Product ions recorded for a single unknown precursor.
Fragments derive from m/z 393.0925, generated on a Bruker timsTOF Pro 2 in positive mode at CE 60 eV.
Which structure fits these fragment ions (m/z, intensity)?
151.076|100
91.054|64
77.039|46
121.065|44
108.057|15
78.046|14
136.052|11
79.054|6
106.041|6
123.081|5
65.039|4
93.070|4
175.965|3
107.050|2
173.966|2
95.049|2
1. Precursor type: [M+H]+
2. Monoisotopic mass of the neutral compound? 392.0848
3. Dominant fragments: 151.076 C9H11O2+; 121.065 C8H9O+; 108.057 C5H6N3+; 91.054 C7H7+; 77.039 C6H5+
4. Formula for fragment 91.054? C7H7+
5. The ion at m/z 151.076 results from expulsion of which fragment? C8H11BrN4
6. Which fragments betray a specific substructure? 91.054 = benzyl/tropylium; 77.039 = phenyl
7. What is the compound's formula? C17H21BrN4O2
8. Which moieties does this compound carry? methoxy, tertiary amine, aniline nitrogen, benzene ring, pyrrolidine, pyrimidine, aryl bromide
9. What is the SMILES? COc1cc(CN2CCC(Nc3ncc(Br)cn3)C2)cc(OC)c1
